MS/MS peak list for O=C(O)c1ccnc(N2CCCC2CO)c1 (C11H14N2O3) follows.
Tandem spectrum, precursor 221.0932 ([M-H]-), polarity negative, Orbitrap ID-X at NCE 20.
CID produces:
ABUNDANT (above 30% of base peak):
177.1026 221.0924 93.0453
LESS ABUNDANT (5-30%):
107.0609 94.0293
LOW ABUNDANCE (below 5%):
159.0921
